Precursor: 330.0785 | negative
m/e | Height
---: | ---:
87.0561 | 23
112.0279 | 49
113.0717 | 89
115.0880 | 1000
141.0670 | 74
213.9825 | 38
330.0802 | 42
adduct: [M-H]-
neutral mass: 331.0854
formula: C14H19Cl2N3O2
precursor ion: C14H18Cl2N3O2-
fragments: 213.9825 C9H6Cl2NO-, 141.0670 C6H9N2O2-, 115.0880 C5H11N2O-, 113.0717 C5H9N2O-
groups: amide, urea, benzene ring, aryl chloride
smiles: CCN(CC(=O)NC)C(=O)NC(C)c1ccc(Cl)c(Cl)c1
instrument: Bruker timsTOF Pro 2
collision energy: 20/40/60 eV combined
ccs: 176.8
